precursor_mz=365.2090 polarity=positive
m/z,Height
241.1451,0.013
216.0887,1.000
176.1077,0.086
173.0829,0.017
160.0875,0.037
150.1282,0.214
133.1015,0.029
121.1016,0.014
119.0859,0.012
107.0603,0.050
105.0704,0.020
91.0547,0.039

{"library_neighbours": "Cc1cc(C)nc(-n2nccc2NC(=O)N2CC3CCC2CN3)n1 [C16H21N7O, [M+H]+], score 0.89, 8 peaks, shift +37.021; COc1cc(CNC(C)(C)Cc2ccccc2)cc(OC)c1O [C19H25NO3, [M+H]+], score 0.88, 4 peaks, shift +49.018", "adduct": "[M+H]+", "candidate_formulas": "C20H24N6O (+1.5 ppm), C19H29ClN4O (-3.5 ppm), C19H28N2O5 (+5.2 ppm), C22H30F2S (-5.2 ppm); 43 CHNOPSFCl formulas within 10 ppm", "formula": "C20H24N6O", "smiles": "Cc1cc(C)nc(-n2nccc2NC(=O)N2CC3C4C=CC(CC4)C3C2)n1", "instrument": "Bruker timsTOF Pro 2", "collision_energy": "40 eV", "ccs": "189.9"}
